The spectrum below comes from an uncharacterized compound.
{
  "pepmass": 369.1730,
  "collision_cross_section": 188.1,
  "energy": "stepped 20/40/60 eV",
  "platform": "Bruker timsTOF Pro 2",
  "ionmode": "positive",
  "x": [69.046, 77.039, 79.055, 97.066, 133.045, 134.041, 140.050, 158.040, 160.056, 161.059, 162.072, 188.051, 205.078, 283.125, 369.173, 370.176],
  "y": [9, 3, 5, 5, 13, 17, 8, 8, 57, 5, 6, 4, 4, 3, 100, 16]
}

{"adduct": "[M+H]+", "formula": "C20H21FN4O2", "smiles": "N#Cc1cc(F)cc(C2(C(=O)NC3CC(Cn4ccnc4)CC3O)CC2)c1"}
